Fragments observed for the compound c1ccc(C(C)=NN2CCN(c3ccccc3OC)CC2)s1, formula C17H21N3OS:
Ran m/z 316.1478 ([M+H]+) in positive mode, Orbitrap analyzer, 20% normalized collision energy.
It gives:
- + (below 5%): 72.0805 [C4H10N+] / 126.0369 [C6H8NS+]
- ++ (5-30%): 150.0912 [C9H12NO+] / 316.1480 [C17H22N3OS+]
- +++ (above 30% of base peak): 191.1178 [C11H15N2O+] / 192.1255 [C11H16N2O+]
